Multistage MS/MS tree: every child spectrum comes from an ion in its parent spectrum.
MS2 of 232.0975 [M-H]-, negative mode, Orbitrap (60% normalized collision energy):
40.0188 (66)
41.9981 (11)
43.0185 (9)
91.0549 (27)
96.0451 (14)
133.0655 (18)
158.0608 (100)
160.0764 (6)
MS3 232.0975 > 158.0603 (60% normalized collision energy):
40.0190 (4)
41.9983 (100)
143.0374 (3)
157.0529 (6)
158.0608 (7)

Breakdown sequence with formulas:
C13H14NO3- -(C3H6O2)-> C10H8NO-
Formula	C13H15NO3
Smiles	Cc1cccc(C(=O)N2CCCC2C(=O)O)c1
